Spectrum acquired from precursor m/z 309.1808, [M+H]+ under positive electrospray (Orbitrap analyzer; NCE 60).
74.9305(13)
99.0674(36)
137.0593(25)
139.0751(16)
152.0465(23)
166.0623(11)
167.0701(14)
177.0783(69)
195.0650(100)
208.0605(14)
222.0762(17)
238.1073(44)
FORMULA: C16H24N2O4
PRECURSOR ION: C16H25N2O4+
FRAGMENTS: 238.1073 C12H16NO4+, 195.0650 C10H11O4+, 177.0783 C10H11NO2+, 137.0593 C8H9O2+, 99.0674 C5H9NO+
SMILES: COc1cc(C(=O)NCCN2CCCC2)cc(OC)c1OC
